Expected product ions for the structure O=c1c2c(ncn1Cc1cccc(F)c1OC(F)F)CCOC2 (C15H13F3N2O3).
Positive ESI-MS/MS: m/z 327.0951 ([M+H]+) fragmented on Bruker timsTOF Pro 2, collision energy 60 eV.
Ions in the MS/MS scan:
intense [over 30%]:
125.0401 [C7H6FO+]
moderate [5 to 30%]:
77.0385 [C6H5+]; 97.0448 [C6H6F+]; 105.0335 [C7H5O+]; 127.0374
faint [up to 5%]:
83.0290 [C5H4F+]; 95.0288 [C6H4F+]; 109.0452 [C7H6F+]
Collision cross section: 165.7
